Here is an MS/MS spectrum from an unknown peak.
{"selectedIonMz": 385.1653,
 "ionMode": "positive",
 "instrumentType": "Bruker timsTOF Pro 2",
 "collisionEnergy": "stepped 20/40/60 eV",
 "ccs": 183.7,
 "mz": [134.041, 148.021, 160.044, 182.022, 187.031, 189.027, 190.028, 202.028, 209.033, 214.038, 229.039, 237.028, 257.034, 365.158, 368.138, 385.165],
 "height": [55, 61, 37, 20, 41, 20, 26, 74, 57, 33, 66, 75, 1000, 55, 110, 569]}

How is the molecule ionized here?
[M+H]+
Empirical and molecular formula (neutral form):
C18H20F4N4O
Give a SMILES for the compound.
CC1(CN)CCN(C(=O)c2cnn(-c3ccccc3F)c2C(F)(F)F)CC1
